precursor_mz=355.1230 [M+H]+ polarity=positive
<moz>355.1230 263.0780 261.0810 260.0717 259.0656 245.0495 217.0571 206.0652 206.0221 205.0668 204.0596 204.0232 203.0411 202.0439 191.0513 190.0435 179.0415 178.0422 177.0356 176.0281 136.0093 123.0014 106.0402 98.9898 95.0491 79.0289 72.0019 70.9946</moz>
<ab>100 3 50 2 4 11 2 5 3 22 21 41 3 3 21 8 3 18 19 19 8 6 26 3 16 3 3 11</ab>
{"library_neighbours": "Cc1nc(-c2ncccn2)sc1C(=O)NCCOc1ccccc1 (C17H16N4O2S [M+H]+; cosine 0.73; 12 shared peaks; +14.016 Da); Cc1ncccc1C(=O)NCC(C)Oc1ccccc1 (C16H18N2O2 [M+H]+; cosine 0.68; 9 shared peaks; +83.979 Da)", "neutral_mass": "354.1150", "formula": "C18H18N4O2S", "fragments": "261.0810 C12H13N4OS+, 259.0656 C12H11N4OS+, 245.0495 C11H9N4OS+, 204.0232 C9H6N3OS+, 178.0422 C8H8N3S+, 176.0281 C8H6N3S+, 95.0491 C6H7O+", "smiles": "Cc1ccc(CN(C(=O)c2sc(-c3ncccn3)nc2C)C2CC2)o1", "name": "N-cyclopropyl-4-methyl-N-[(5-methylfuran-2-yl)methyl]-2-(pyrimidin-2-yl)-1,3-thiazole-5-carboxamide", "instrument": "Bruker timsTOF Pro 2", "collision_energy": "20/40/60 eV combined", "ccs": "183.6"}
